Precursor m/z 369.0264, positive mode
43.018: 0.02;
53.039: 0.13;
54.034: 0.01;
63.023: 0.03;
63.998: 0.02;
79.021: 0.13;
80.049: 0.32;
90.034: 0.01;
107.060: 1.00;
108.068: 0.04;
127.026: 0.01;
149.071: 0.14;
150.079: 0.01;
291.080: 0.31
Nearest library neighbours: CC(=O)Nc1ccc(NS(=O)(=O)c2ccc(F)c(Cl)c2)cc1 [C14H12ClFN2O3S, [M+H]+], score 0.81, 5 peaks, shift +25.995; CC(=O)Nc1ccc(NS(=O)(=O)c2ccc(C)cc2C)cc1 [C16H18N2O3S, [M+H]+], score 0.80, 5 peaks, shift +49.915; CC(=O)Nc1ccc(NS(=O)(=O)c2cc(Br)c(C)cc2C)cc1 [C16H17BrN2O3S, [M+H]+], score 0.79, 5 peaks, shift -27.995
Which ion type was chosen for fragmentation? [M+H]+
Formula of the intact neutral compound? C13H10Cl2N6O3
Substructures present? amide, benzene ring, aryl chloride
Output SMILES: O=C(NCc1nn[nH]n1)c1cc(COc2c(Cl)cccc2Cl)on1
Instrument: Orbitrap ID-X, MSn scans merged into one pseudo-MS2
Collision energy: stepped or merged NCE 15/20/40/60
